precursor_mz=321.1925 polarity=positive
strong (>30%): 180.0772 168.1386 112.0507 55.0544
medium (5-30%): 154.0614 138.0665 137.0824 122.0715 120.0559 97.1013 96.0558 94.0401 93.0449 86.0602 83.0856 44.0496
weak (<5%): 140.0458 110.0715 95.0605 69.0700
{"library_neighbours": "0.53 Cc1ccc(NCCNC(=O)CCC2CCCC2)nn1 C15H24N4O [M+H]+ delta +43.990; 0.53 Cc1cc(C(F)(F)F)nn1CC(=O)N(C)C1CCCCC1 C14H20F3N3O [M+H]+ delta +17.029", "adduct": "[M+H]+", "candidate_formulas": "C16H24N4O3 (+1.2 ppm), C14H26F2N4S (+1.9 ppm), C10H25N8O2P (+4.4 ppm); 9 CHNOPSFCl formulas within 5 ppm", "formula": "C16H24N4O3", "groups": "ester; amide; methoxy; pyrimidine", "smiles": "COC(=O)c1nccc(NCCNC(=O)CC2CCCCC2)n1", "instrument": "Orbitrap ID-X", "collision_energy": "NCE 60"}
